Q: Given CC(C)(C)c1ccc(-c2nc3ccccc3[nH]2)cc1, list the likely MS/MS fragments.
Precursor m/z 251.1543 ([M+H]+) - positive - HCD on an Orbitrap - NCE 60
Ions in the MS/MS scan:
big peaks, above 30% of base peak	221.1077 [C15H13N2+] 235.1234 [C16H15N2+] 236.1312 [C16H16N2+]
mid-size peaks, 5-30%	57.0699 [C4H9+] 194.0841 [C13H10N2+] 195.0919 [C13H11N2+] 251.1546 [C17H19N2+]
small peaks, below 5%	208.0999
